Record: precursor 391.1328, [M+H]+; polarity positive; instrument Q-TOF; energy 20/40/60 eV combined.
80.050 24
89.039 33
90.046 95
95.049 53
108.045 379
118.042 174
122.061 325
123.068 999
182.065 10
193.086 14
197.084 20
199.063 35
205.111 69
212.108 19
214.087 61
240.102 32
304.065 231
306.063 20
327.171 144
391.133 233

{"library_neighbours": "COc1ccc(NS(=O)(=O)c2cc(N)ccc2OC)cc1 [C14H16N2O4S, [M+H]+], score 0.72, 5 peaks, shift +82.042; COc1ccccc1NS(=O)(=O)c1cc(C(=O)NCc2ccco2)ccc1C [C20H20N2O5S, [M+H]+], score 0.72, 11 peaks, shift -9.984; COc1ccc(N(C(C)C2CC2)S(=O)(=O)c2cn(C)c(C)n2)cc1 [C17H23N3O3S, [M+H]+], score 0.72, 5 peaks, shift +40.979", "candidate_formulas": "C13H28Cl2N4O3S (-1.0 ppm), C19H22N2O5S (+1.5 ppm), C10H21F3N8OS2 (+6.0 ppm), C25H17F3O (+6.1 ppm); 148 CHNOPSFCl formulas within 10 ppm", "formula": "C19H22N2O5S", "fragments": "304.065 C15H14NO4S+, 205.111 C12H15NO2+, 123.068 C7H9NO+, 122.061 C7H8NO+, 118.042 C8H6O+, 108.045 C6H6NO+, 95.049 C6H7O+, 90.046 C7H6+", "neutral_losses": "C4H9NO (morpholine) to 304.065", "smiles": "COc1ccc(NS(=O)(=O)c2cc(C(=O)N3CCOCC3)ccc2C)cc1"}
